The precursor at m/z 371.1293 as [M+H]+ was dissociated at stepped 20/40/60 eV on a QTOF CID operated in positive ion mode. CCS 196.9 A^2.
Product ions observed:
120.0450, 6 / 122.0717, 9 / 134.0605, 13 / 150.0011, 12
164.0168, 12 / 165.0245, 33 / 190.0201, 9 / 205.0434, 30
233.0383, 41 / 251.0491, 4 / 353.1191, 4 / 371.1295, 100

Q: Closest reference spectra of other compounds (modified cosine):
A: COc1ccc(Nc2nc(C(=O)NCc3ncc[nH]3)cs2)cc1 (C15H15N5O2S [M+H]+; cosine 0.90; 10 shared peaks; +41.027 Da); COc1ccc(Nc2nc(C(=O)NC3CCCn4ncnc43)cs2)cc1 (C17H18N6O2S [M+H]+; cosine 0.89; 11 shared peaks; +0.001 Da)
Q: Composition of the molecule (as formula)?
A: C17H18N6O2S
Q: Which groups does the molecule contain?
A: amide; methoxy; aniline nitrogen; benzene ring; thiazole
Q: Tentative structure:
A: COc1ccc(Nc2nc(C(=O)NCc3nncn3C3CC3)cs2)cc1
